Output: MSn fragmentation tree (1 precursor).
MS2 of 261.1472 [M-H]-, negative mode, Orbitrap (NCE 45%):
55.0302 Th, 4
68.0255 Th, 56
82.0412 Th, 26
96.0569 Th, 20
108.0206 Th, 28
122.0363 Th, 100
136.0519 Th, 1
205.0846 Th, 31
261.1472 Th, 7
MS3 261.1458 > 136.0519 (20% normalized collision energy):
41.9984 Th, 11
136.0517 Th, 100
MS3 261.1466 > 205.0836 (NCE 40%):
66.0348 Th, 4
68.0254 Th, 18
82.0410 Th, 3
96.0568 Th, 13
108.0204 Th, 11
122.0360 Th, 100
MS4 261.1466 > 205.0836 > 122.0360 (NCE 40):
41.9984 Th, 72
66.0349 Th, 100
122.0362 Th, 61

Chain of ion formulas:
C12H17N6O- -(C6H11N3)-> C6H6N3O-
C12H17N6O- -(C4H8)-> C8H9N6O- -(C3H5N3)-> C5H4N3O-
Q: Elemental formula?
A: C12H18N6O
Q: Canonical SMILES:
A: Cc1cc(NC(=O)Cn2cncn2)n(C(C)(C)C)n1
